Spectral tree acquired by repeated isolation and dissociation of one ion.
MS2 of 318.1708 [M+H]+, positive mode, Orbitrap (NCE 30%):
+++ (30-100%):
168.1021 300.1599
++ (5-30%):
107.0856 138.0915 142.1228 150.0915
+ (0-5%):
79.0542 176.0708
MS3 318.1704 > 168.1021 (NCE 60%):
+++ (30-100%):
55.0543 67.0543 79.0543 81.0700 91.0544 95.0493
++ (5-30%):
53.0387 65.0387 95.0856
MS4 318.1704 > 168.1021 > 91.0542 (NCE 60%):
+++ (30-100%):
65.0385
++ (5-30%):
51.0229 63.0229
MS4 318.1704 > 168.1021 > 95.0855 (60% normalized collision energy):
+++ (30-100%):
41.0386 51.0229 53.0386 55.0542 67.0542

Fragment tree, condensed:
C18H24NO4+ -(C9H10O2)-> C9H14NO2+ -(C2H7NO2)-> C7H7+
C18H24NO4+ -(C9H10O2)-> C9H14NO2+ -(C2H3NO2)-> C7H11+
FORMULA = C18H23NO4
SMILES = O=C(O)C(CC(=O)N1CCC2(CCOCC2)C1)c1ccccc1
